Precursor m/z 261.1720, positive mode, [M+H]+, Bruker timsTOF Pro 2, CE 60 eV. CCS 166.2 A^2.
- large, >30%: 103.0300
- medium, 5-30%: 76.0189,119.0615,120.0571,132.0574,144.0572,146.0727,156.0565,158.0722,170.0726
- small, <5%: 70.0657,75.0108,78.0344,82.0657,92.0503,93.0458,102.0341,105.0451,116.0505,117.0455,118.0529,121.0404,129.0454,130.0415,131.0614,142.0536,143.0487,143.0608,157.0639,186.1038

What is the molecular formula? C14H20N4O. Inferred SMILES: COCCN1CCN(c2ccc(C#N)cn2)CC1C.
